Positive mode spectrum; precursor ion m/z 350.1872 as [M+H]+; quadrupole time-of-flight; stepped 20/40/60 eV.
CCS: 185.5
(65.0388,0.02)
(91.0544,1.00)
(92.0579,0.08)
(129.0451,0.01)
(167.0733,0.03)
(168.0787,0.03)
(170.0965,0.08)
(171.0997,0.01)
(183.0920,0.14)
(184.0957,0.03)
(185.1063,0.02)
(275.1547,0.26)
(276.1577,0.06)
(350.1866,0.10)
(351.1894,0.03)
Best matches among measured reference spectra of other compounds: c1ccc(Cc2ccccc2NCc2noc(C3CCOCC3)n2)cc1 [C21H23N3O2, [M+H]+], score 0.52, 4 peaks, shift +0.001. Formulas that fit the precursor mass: C14H28F4NO2P (+1.6 ppm), C21H23N3O2 (+2.6 ppm), C10H23N9O5 (-6.6 ppm), C12H26F3N3O5 (-7.3 ppm); 38 CHNOPSFCl formulas within 10 ppm. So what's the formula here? C21H23N3O2. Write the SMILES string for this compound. N#Cc1ccccc1N1CCC(NC(=O)COCc2ccccc2)CC1.
